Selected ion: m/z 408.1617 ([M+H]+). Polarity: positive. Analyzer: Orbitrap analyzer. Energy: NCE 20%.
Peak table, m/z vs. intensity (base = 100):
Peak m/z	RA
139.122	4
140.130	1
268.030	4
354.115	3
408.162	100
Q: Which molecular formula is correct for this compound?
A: C19H26ClN5OS
Q: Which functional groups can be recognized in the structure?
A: tertiary amine; piperazine; morpholine; thiophene; pyrimidine; aryl chloride
Q: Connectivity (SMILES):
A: Clc1nc(N2CCOCC2)c2sc(CN3CCN(CC4CC4)CC3)cc2n1
